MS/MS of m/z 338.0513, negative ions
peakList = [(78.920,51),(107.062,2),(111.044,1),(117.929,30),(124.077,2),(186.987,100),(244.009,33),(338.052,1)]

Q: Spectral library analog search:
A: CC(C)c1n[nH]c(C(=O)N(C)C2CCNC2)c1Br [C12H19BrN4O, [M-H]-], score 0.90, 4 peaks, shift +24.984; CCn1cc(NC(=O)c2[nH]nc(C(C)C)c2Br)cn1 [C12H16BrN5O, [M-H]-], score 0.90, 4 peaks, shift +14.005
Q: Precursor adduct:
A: [M-H]-
Q: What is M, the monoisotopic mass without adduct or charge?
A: 339.0582
Q: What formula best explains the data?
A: C14H18BrN3O2
Q: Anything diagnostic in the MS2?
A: 78.920 = bromide
Q: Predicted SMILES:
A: CC(C)c1n[nH]c(C(=O)N(C)C(C)c2ccco2)c1Br
Q: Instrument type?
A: Bruker timsTOF Pro 2
Q: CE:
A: 40 eV
Q: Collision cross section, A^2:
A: 173.4
